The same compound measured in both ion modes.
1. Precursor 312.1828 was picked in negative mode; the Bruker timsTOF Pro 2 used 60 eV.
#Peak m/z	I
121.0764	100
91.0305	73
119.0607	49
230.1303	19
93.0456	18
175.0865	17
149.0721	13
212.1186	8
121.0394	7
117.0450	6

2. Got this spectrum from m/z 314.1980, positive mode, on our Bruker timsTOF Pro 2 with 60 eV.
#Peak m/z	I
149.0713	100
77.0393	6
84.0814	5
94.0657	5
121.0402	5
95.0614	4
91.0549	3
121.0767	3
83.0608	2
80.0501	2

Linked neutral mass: 313.1901 from 312.1828 as [M-H]-, 313.1907 from 314.1980 as [M+H]+
FORMULA: C17H23N5O
FRAGMENTS: from the [M+H]+ precursor, 149.0713 C8H9N2O+; 121.0402 C6H5N2O+; 95.0614 C5H7N2+; 94.0657 C6H8N+; 84.0814 C5H10N+
SMILES: Cn1nccc1C1CCCCN1C(=O)c1[nH]nc2c1CCCC2
